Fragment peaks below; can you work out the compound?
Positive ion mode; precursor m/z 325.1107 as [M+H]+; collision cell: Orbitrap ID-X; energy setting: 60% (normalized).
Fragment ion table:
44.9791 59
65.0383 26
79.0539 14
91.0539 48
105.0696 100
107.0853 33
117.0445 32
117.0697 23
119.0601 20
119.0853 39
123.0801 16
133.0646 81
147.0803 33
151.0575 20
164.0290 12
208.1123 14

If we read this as [M+H]+, the neutral should be 325.1107 - 1.0073 = 324.1034 Da.
We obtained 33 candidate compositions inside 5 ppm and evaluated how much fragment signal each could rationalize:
C14H14F2N4O3 +0.1 ppm, 84%
C16H20O5S +0.9 ppm, 91%
C18H17N2O2P +2.0 ppm, 84%
C17H16N4OS -3.3 ppm, 98%
C10H21N4O4PS +4.0 ppm, 94%
Record: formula C17H16N4OS; mass accuracy -3.3 ppm; RDBE 12; chosen by fragment support.
Explaining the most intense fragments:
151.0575 C9H11S+, loss of C8H6N4O
147.0803 C10H11O+, loss of C7H6N4S
133.0646 C9H9O+, loss of C8H8N4S
119.0853 C9H11+, loss of C8H6N4OS
117.0697 C9H9+, loss of C8H8N4OS
107.0853 C8H11+, loss of C9H6N4OS
105.0696 C8H9+, loss of C9H8N4OS
91.0539 C7H7+, loss of C10H10N4OS
44.9791 CHS+, loss of C16H16N4O
The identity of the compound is C(=O)(CSc1nnnn1-c1ccccc1)c1cc(C)ccc1C, formula C17H16N4OS.
